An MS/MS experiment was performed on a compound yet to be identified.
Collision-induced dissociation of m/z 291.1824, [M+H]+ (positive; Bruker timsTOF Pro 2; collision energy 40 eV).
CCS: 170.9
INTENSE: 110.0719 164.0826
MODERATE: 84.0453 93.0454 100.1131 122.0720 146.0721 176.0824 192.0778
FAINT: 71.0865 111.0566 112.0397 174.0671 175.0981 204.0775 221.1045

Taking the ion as [M+H]+, the neutral mass is 291.1824 - 1.0073 = 290.1751 Da.
Only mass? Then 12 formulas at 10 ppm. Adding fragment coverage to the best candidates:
C8H22N10S +0.6 ppm, 91%
C12H23FN4O3 -1.0 ppm, 99%
C13H27N2O3P -2.8 ppm, 98%
C15H22N4O2 +2.9 ppm, 100%
C14H27ClN2O2 -3.4 ppm, 94%
Tied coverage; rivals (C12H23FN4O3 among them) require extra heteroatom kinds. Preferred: C15H22N4O2, +2.9 ppm, RDBE 7.
Product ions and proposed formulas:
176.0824 C9H10N3O+, loss of C6H13NO
164.0826 C8H10N3O+, loss of C7H13NO
146.0721 C8H8N3+, loss of C7H15NO2
122.0720 C6H8N3+, loss of C9H15NO2
110.0719 C5H8N3+, loss of C10H15NO2
100.1131 C6H14N+, loss of C9H9N3O2
84.0453 C4H6NO+, loss of C11H17N3O
Pieces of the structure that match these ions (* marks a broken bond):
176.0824 *CC(C*)C(=O)Nc1nccc(C)n1
110.0719 *Nc1nccc(C)n1
100.1131 *CN(*)C(CC)CC
84.0453 *C1CC(=O)N(*)C1
Verdict: N-(4-methylpyrimidin-2-yl)-5-oxo-1-(pentan-3-yl)pyrrolidine-3-carboxamide, formula C15H22N4O2, SMILES CCC(CC)N1CC(C(=O)Nc2nccc(C)n2)CC1=O.
